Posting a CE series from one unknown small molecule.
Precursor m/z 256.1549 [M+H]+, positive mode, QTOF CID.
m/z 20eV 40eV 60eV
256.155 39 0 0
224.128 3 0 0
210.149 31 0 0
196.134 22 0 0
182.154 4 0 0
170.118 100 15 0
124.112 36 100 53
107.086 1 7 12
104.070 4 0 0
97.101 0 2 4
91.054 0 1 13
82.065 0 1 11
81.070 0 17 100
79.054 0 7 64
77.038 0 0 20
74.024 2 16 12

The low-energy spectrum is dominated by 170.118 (C9H16NO2+), the high-energy spectrum by 81.070 (C6H9+).
{"formula": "C13H21NO4", "smiles": "C(=O)(O)C1CC2CCCCC2N1C(=O)C(C)OC"}
